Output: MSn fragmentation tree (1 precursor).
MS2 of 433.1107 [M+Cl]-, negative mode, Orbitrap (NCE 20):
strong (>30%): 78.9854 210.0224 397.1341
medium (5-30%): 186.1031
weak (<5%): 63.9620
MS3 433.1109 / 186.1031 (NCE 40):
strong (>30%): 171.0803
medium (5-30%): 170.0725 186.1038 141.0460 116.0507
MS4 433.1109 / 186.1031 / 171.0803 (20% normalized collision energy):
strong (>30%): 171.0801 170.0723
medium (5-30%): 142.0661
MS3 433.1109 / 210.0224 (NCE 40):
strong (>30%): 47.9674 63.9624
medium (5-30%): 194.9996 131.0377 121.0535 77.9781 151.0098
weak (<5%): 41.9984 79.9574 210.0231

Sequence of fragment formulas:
C20H22ClN4O3S-, minus C9H10ClNO3S gives C11H12N3-, minus CH3 gives C10H9N3-
C20H22ClN4O3S-, minus C11H14ClN3 gives C9H8NO3S-
Molecular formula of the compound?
C20H22N4O3S
Translate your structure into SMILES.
c1(CS(C)(=O)=O)ccc(NC(=O)Nc2c(-c3ccccc3)c(C)nn2C)cc1
